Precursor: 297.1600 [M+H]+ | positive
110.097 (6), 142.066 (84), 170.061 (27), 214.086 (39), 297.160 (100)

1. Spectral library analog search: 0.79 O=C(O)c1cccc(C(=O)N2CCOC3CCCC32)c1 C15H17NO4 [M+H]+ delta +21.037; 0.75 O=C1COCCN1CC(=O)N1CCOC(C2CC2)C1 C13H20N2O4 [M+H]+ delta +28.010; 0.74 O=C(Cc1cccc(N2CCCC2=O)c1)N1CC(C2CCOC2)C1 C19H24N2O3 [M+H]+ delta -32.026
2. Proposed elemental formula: C18H20N2O2
3. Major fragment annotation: 214.086 C13H12NO2+, 170.061 C11H8NO+, 142.066 C10H8N+, 110.097 C7H12N+
4. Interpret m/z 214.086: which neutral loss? C5H9N
5. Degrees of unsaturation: 10
6. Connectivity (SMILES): N#Cc1ccc(C2(C(=O)N3CCOC(C4CC4)C3)CC2)cc1
7. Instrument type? Bruker timsTOF Pro 2
8. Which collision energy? 20 eV
9. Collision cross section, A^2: 174.0
